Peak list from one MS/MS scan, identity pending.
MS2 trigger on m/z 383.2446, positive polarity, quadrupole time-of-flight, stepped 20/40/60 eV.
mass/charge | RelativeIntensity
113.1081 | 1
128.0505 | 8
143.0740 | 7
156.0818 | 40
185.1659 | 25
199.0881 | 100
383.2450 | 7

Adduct [M+H]+ -> M = 383.2446 - 1.0073 = 382.2373 Da
Filtering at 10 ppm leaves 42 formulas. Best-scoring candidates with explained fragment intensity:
C13H32FN8O2P +0.9 ppm, 78%
C22H30N4O2 +1.2 ppm, 100%
C17H31ClN8 +3.4 ppm, 60%
C15H27FN10O +5.2 ppm, 45%
C15H35FN6S2 +6.4 ppm, 56%
The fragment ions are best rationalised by C22H30N4O2 (delta +1.2 ppm, RDBE 10).
How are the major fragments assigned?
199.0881 C12H11N2O+, loss of C10H20N2O
185.1659 C10H21N2O+, loss of C12H10N2O
156.0818 C11H10N+, loss of C11H21N3O2
143.0740 C10H9N+, loss of C12H22N3O2
128.0505 C9H6N+, loss of C13H25N3O2
Annotated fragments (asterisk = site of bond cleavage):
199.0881 *C(=O)NCCc1ccc2ccccc2n1
185.1659 *N1CCN(C2CCOCC2)CC1C
156.0818 *CCc1ccc2ccccc2n1
143.0740 *Cc1ccc2ccccc2n1
Here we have (2S)-2-methyl-4-(oxan-4-yl)-N-[2-(quinolin-2-yl)ethyl]piperazine-1-carboxamide, C22H30N4O2, whose SMILES is CC1CN(C2CCOCC2)CCN1C(=O)NCCc1ccc2ccccc2n1.
